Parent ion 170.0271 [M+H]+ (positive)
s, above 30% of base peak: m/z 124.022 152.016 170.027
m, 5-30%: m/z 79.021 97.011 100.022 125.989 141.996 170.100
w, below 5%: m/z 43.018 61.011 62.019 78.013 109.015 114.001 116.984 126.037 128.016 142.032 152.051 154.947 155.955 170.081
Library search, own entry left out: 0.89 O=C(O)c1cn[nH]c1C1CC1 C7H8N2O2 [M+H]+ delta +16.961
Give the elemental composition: C7H7NO2S
Key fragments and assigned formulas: 152.016 C7H6NOS+; 142.032 C6H8NOS+; 141.996 C5H4NO2S+; 124.022 C6H6NS+; 100.022 C4H6NS+
Predicted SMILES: O=C(O)c1scnc1C1CC1
Which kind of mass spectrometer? Orbitrap ID-X
Energy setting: NCE 20
